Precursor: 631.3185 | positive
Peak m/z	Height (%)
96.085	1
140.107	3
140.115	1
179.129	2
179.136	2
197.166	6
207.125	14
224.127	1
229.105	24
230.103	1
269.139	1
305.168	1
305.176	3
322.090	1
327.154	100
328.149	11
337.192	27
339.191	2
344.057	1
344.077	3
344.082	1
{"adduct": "[2M+Na]+", "formula": "C14H20N6O2", "fragments": "327.154 C14H20N6NaO2+, 207.125 C10H15N4O+", "groups": "lactam; tertiary amine; piperazine; pyrazole", "smiles": "CCc1noc(C(C)N2CCN(c3cnn(C)c3)C(=O)C2)n1", "instrument": "Bruker timsTOF Pro 2", "collision_energy": "stepped 20/40/60 eV", "ccs": "240.1"}
